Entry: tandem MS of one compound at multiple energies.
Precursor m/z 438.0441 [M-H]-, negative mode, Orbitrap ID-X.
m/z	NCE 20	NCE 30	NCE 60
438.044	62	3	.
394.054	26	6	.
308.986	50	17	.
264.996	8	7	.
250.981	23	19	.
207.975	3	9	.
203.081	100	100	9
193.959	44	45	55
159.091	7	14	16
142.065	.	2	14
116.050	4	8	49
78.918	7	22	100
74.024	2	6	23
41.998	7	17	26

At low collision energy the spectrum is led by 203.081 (C11H11N2O2-); at high energy, 78.918 (Br-) takes over.
{"formula": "C21H18BrN3O3", "class": "Organic acids and derivatives / Carboxylic acids and derivatives", "smiles": "O=C(Cn1ccc2c(Br)cccc21)NC(Cc1c[nH]c2ccccc12)C(=O)O"}
